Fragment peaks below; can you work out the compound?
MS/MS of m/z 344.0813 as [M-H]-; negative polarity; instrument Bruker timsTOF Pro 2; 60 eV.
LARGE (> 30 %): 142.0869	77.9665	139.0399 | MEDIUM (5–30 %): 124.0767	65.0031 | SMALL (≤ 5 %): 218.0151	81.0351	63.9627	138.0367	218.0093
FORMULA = C14H19NO7S
SMILES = COC(=O)c1cc(S(=O)(=O)N2CCC(CC(=O)O)CC2)oc1C
